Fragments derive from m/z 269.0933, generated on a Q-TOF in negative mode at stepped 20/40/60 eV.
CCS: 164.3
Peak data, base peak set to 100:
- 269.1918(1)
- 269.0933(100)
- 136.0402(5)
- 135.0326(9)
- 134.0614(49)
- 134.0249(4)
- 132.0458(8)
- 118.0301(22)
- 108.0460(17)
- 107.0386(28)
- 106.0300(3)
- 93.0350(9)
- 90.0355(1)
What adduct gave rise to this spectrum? [M-H]-. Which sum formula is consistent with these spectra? C15H14N2O3. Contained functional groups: amide, benzene ring, pyridine. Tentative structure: Cc1cc(=O)[nH]cc1C(=O)N1CCOc2ccccc21. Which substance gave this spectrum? 5-(3,4-dihydro-2H-1,4-benzoxazine-4-carbonyl)-4-methyl-1,2-dihydropyridin-2-one.
